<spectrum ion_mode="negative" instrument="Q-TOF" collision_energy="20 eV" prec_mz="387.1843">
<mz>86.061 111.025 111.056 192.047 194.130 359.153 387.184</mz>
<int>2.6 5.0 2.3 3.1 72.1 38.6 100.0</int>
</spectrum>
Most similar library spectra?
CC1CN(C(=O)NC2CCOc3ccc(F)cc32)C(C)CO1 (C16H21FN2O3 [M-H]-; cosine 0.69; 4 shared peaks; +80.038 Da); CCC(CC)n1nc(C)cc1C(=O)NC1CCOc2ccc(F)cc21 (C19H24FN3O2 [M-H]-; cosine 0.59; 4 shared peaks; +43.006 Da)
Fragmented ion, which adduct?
[M-H]-
Which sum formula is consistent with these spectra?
C20H25FN4O3
Can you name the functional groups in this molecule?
urea, benzene ring, piperidine, aryl fluoride
Structural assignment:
CC(C)c1nc(C2CCN(C(=O)NC3CCOc4ccc(F)cc43)CC2)no1
